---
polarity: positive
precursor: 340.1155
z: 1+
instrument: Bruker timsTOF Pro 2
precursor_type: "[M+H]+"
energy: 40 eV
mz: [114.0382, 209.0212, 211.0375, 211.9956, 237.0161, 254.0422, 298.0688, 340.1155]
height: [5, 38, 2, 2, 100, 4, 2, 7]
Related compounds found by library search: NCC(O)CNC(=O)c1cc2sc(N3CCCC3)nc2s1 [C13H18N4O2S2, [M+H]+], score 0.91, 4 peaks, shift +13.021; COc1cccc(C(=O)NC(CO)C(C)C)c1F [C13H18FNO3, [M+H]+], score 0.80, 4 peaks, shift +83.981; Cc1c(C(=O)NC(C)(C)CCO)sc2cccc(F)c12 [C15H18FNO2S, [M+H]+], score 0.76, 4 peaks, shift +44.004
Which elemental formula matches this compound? C15H21N3O2S2
Any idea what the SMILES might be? c1c(C(=O)NC(CC)CCO)sc2nc(N3CCCC3)sc12
